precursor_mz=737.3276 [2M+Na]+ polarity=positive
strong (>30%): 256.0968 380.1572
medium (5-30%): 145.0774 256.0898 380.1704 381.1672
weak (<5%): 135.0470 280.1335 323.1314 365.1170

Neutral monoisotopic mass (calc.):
357.1689
Assigned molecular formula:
C19H23N3O4
Fragment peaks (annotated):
145.0774 C9H9N2+
List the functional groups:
amide; alcohol; piperidine; furan
Give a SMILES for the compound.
OC1(Cc2nc(C3CC3)no2)CCCN(C(=O)c2ccoc2C2CC2)C1
Compound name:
3-[(3-cyclopropyl-1,2,4-oxadiazol-5-yl)methyl]-1-(2-cyclopropylfuran-3-carbonyl)piperidin-3-ol
MS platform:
Bruker timsTOF Pro 2
CE:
60 eV
CCS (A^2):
257.5
